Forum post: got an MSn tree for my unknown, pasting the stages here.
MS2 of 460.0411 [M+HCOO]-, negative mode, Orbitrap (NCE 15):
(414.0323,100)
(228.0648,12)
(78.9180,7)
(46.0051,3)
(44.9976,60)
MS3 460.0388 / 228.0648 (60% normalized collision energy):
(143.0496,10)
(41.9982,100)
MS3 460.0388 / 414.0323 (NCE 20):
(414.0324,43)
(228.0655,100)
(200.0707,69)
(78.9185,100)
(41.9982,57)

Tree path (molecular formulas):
C21H19BrNO6-, minus C8H9BrO3 gives C13H10NO3-
C21H19BrNO6-, minus CH2O2 gives C20H17BrNO4-
{"formula": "C20H18BrNO4", "smiles": "COc1ccc(Br)c(C(=O)NCC(O)c2ccc(-c3ccco3)cc2)c1", "name": "2-bromo-N-{2-[4-(furan-2-yl)phenyl]-2-hydroxyethyl}-5-methoxybenzamide"}
